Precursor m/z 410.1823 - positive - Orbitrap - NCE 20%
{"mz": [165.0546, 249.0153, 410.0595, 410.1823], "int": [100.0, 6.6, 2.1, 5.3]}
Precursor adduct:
[M+H]+
Candidate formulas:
C21H23N5O4 (0.0 ppm), C16H26F3N5O2S (-2.2 ppm), C12H29ClFN5O7 (+2.6 ppm); 54 CHNOPSFCl formulas within 5 ppm
Anyone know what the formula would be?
C21H23N5O4
Give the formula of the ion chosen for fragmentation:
C21H24N5O4+
Enter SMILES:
COc1ccc(C(=O)Nc2cc(C3CC3)nn2-c2nc(=O)c(C)c(C)[nH]2)c(OC)c1
